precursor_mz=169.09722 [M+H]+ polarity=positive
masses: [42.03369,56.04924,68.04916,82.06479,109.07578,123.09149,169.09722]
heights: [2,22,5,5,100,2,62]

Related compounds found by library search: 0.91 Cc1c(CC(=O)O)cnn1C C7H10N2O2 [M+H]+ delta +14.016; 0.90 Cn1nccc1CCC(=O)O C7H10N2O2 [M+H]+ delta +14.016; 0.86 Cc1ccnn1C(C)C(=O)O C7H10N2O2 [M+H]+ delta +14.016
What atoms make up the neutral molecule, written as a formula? C8H12N2O2
Which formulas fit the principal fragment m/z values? 109.07578 C6H9N2+
Which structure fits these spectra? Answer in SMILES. n1cc(CCC(=O)O)c(C)n1C
Instrument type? Orbitrap ID-X
Collision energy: NCE 20/30/60 merged
